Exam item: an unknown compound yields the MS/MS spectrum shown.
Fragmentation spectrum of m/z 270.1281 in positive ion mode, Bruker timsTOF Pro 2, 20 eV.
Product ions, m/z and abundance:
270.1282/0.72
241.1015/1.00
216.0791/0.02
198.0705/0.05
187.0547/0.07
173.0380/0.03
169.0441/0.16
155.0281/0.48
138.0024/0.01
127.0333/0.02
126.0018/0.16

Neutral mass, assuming [M+H]+: 270.1281 - 1.0073 = 269.1208 Da.
19 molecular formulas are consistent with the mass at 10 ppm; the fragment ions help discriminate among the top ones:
C12H16F5N +2.0 ppm, 53%
C12H19N3O2S +3.8 ppm, 89%
C11H21ClFNO3 +5.3 ppm, 78%
C10H21FNO4P +5.9 ppm, 54%
C7H20ClN7S +7.0 ppm, 70%
Fragment-based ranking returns C12H19N3O2S; error = +3.8 ppm, RDBE = 5.
What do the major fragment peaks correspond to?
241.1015 C11H17N2O2S+, loss of CH3N
198.0705 C8H12N3OS+, loss of C4H8O
169.0441 C7H9N2OS+, loss of C5H11NO
155.0281 C6H7N2OS+, loss of C6H13NO
126.0018 C5H4NOS+, loss of C7H16N2O
Possible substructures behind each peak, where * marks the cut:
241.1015 *Cc1nc(C(=O)N2CCOCC2CC)cs1
198.0705 *CCN(*)C(=O)c1csc(CCN)n1
155.0281 *C(=O)c1csc(CCN)n1
126.0018 *Cc1nc(C(*)=O)cs1
We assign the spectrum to 2-[4-(3-ethylmorpholine-4-carbonyl)-1,3-thiazol-2-yl]ethan-1-amine, formula C12H19N3O2S, SMILES CCC1COCCN1C(=O)c1csc(CCN)n1.
